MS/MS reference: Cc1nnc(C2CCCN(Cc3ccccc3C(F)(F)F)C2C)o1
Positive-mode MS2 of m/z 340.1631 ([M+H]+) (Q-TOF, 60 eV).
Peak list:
159.042[100](C8H6F3+) 139.088[6](C7H11N2O+) 139.036[6] 124.088[4] 119.030[6]
109.046[56] 83.030[2]
